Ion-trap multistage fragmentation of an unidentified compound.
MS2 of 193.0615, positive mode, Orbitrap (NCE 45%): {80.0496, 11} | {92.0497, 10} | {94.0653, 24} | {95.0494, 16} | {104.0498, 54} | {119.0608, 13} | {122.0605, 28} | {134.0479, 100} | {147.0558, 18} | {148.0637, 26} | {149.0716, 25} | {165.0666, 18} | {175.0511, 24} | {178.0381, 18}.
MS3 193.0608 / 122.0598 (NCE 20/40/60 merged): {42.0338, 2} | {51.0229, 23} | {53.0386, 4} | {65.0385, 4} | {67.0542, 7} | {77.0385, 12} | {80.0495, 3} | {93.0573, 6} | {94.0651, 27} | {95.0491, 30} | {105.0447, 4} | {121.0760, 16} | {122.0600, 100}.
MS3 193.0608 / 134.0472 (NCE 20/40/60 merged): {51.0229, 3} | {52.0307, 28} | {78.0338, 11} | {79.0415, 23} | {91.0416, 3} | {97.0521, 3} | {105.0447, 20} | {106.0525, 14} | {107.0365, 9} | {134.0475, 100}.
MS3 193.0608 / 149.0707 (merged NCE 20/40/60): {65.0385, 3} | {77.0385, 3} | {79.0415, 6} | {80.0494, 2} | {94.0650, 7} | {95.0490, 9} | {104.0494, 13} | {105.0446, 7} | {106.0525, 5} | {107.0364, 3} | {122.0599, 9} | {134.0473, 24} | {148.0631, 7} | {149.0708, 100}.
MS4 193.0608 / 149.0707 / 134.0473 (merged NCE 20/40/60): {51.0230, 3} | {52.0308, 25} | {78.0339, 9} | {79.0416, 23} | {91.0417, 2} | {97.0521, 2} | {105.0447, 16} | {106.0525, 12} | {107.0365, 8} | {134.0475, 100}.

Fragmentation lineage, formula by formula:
C9H9N2O3+, minus C2H3O2 gives C7H6N2O+
C9H9N2O3+, minus CO2 gives C8H9N2O+, minus CH3 gives C7H6N2O+
Which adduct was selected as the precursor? [M+H]+. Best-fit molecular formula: C9H8N2O3. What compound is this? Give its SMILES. Cn1ncc2cc(C(=O)O)cc(O)c21.
